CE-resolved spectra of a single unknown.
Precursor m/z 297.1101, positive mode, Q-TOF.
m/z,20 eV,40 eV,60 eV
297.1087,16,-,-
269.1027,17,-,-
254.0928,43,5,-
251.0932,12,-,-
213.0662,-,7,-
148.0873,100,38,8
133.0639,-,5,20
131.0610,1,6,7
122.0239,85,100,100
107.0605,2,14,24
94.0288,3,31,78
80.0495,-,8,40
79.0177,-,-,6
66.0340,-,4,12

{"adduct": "[M+H]+", "fragments": "122.0239 C6H4NO2+, 94.0288 C5H4NO+, 80.0495 C5H6N+, 66.0340 C4H4N+", "formula": "C14H12N6O2", "smiles": "Cc1nnnn1-c1cccc(NC(=O)c2ccc(=O)[nH]c2)c1"}
